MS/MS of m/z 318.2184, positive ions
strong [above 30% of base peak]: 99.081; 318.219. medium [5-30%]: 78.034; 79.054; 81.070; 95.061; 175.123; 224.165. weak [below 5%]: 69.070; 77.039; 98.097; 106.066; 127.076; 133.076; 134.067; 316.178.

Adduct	[M+H]+
Formula	C18H27N3O2
Smiles	CC1(C(=O)NC2CCC(Nc3ccccn3)CC2)CCOCC1
Instrument	Bruker timsTOF Pro 2
Collision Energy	20/40/60 eV combined
Ccs	177.2
